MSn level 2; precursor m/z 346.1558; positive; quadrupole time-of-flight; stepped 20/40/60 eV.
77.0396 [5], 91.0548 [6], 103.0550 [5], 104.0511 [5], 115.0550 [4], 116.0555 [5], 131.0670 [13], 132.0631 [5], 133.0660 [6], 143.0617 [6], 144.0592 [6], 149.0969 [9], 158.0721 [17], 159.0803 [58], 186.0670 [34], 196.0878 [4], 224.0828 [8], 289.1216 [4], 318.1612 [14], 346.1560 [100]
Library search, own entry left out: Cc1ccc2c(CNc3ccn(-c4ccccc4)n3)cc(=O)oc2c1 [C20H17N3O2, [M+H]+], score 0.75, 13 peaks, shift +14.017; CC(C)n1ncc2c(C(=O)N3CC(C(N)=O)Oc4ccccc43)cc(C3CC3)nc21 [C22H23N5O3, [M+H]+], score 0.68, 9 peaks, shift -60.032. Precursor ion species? [M+H]+. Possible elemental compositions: C11H28N3O5PS (-0.6 ppm), C21H19N3O2 (+2.3 ppm), C14H29Cl2NO4 (+3.4 ppm), C12H27NO8S (+8.1 ppm); 59 CHNOPSFCl formulas within 10 ppm. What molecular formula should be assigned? C21H19N3O2. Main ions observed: 318.1612 C20H20N3O+; 159.0803 C11H11O+; 158.0721 C9H8N3+. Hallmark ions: 91.0548 = benzyl/tropylium, 77.0396 = phenyl. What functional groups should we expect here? benzene ring; pyrazole. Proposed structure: CCc1ccc2c(CNc3ccn(-c4ccccc4)n3)cc(=O)oc2c1. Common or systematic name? 7-ethyl-4-{[(1-phenyl-1H-pyrazol-3-yl)amino]methyl}-2H-chromen-2-one.
